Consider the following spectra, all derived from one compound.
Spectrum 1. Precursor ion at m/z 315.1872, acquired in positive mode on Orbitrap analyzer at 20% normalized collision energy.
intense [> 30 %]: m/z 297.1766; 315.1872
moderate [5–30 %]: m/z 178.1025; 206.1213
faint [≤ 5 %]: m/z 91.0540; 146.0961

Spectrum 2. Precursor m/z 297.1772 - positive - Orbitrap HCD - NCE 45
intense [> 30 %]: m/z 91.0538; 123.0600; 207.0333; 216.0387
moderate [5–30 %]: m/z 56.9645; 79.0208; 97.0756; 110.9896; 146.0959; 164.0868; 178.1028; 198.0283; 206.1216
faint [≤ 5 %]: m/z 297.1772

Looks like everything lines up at 314.1799 from 315.1872 as [M+H]+; 314.1805 from 297.1772 as [M+H-H2O]+ neutral.
Question: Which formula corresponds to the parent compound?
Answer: C19H23FN2O
Question: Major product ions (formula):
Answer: from the [M+H]+ precursor, 297.1766 C19H22FN2+; 206.1213 C12H15FN2+; 178.1025 C11H13FN+; 146.0961 C10H12N+; 91.0540 C7H7+
Question: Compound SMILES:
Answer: OC(CN1CCN(Cc2ccccc2)CC1)c1ccc(F)cc1
